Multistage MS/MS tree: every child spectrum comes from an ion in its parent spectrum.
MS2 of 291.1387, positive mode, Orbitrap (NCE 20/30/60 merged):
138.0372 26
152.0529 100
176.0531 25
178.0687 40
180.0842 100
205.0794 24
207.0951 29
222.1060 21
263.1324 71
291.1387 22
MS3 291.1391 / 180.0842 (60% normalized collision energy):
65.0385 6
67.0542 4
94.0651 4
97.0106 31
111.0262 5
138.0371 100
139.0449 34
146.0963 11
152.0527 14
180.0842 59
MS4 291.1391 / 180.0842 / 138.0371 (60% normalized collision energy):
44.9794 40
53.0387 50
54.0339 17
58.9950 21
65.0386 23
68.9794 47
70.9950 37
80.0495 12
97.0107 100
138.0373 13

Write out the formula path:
C13H19N6S+, minus C3H5N5 gives C10H14NS+, minus C3H6 gives C7H8NS+
Which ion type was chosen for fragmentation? [M+H]+. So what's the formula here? C13H18N6S. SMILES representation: Cn1nnnc1N1CCCC(c2nc3c(s2)CCC3)C1.
